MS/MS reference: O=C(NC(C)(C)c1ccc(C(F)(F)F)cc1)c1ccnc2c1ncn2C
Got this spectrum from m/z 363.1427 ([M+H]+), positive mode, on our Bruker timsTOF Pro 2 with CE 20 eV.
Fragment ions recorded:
160.051,0.17 (C8H6N3O+)
177.078,1.00 (C8H9N4O+)
187.073,0.21 (C10H10F3+)
Collision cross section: 189.5
